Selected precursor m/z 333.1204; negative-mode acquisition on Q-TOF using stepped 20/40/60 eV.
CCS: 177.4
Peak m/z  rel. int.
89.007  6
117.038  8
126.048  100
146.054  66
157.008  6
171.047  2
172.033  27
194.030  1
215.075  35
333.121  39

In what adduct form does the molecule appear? [M-H]-
Candidate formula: C13H20F2N4O2S
In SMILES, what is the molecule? n1c(C(F)F)c(NC(=O)NCCOC2CCSCC2)cn1C
Which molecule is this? 3-[3-(difluoromethyl)-1-methyl-1H-pyrazol-4-yl]-1-[2-(thian-4-yloxy)ethyl]urea
